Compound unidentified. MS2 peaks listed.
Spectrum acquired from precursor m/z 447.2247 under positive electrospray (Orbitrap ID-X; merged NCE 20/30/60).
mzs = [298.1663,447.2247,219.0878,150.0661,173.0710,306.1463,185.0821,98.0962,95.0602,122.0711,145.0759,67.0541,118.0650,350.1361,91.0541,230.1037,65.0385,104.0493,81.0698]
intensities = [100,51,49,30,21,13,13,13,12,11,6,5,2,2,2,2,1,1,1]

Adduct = [M+H]+
Formula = C23H26N8O2
Groups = amide, piperidine, imidazole, pyrazole
Smiles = Cc1cn2nc(OCC3CCN(C(=O)c4ccc(-n5nc(C)cc5C)nn4)CC3)ccc2n1
